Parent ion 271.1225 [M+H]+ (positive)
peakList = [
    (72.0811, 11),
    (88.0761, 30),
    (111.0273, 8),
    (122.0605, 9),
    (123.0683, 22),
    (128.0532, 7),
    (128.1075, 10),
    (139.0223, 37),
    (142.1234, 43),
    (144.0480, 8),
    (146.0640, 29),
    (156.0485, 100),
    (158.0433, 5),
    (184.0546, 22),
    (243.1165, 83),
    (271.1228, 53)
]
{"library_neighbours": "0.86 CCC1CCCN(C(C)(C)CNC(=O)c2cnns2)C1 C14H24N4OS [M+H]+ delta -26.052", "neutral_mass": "270.1150", "formula": "C11H18N4O2S", "precursor_ion": "C11H19N4O2S+", "fragments": "184.0546 C7H10N3OS+; 142.1234 C8H16NO+; 128.1075 C7H14NO+; 122.0605 C7H8NO+; 88.0761 C4H10NO+; 72.0811 C4H10N+", "rdbe": "5", "smiles": "CC(C)(CNC(=O)c1cnns1)N1CCOCC1", "instrument": "Bruker timsTOF Pro 2", "collision_energy": "20 eV", "ccs": "160.7"}
